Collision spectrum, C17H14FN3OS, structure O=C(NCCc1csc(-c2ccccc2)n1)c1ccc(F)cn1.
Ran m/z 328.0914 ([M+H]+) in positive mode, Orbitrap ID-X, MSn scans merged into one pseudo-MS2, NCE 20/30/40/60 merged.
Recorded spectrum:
328.0918 (11) [C17H15FN3OS+]  310.0808 (13) [C17H13FN3S+]  188.0528 (89) [C11H10NS+]  176.0527 (15) [C10H10NS+]
142.0298 (3)  121.0105 (11)  114.0348 (4)  104.0493 (17)
95.0490 (6)  85.0105 (100)  77.0385 (5) [C6H5+]  51.0229 (6)
44.9793 (49)  41.0386 (4)
